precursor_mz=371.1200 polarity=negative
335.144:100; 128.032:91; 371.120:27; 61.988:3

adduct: [M+Cl]-
formula: C15H18F2N6O
fragments: 335.144 C15H17F2N6O-; 128.032 C6H4F2N-
neutral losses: ClH (hydrogen chloride) to 335.144
smiles: CN(C)c1ncc(NC(=O)Nc2cc(F)cc(F)c2)c(N(C)C)n1
instrument: Orbitrap ID-X
collision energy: NCE 15%
